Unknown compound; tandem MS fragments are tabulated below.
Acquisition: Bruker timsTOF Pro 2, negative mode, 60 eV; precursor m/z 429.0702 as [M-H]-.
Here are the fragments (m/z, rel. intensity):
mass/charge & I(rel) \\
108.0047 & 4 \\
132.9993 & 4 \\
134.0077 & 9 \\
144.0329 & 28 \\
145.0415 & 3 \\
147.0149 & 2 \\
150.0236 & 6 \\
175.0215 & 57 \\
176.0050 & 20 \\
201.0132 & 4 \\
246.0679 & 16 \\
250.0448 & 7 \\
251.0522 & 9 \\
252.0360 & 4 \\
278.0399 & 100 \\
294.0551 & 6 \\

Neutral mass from [M-H]-: 429.0702 + 1.0073 = 430.0775 Da.
Formula: C19H18N4O4S2, +1.2 ppm, RDBE 13 (one of 325 candidates at 10 ppm).
The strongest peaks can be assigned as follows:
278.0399 C15H8N3OS-, loss of C4H9NO3S
250.0448 C14H8N3S-, loss of C5H9NO4S
201.0132 C10H5N2OS-, loss of C9H12N2O3S
150.0236 C4H8NO3S-, loss of C15H9N3OS
134.0077 C7H4NS-, loss of C12H13N3O4S
Cleaved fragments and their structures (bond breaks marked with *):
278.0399 *c1cccc(C(=O)Nc2nc(-c3ccccn3)cs2)c1
201.0132 *c1cccc(C(=O)Nc2nc(*)cs2)c1
150.0236 *S(=O)(=O)N1CCOCC1
Hit: 3-(morpholine-4-sulfonyl)-N-[4-(pyridin-2-yl)-1,3-thiazol-2-yl]benzamide, C19H18N4O4S2, O=C(Nc1nc(-c2ccccn2)cs1)c1cccc(S(=O)(=O)N2CCOCC2)c1
Isomers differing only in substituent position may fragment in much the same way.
